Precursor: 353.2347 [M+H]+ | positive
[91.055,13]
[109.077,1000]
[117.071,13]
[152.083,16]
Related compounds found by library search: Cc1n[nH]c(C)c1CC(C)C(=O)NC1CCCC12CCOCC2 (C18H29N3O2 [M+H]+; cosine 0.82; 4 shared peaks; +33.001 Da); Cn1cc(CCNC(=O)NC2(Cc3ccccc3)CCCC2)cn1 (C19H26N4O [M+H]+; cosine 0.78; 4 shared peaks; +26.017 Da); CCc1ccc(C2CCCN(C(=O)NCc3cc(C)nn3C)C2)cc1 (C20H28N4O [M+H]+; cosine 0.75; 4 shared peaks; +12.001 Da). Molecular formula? C21H28N4O. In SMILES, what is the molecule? CC(NC(=O)N1CC2(CCCCC2)C1c1ccccc1)c1ccn(C)n1. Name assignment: N-[1-(1-methyl-1H-pyrazol-3-yl)ethyl]-1-phenyl-2-azaspiro[3.5]nonane-2-carboxamide. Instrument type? Bruker timsTOF Pro 2. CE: 40 eV. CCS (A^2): 186.9.
